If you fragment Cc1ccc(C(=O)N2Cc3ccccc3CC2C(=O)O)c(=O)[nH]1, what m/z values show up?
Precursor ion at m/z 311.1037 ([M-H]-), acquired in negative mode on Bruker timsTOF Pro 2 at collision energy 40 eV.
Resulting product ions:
<peaks>
103.054 ... 3 C8H7-
105.070 ... 10 C8H9-
107.037 ... 4
108.045 ... 44 C6H6NO-
130.066 ... 6 C9H8N-
132.081 ... 4 C9H10N-
136.040 ... 4 C7H6NO2-
176.072 ... 100 C10H10NO2-
231.092 ... 6 C16H11N2-
247.087 ... 9 C16H11N2O-
249.103 ... 20 C16H13N2O-
267.114 ... 14 C16H15N2O2-
</peaks>
Ion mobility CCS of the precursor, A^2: 173.0
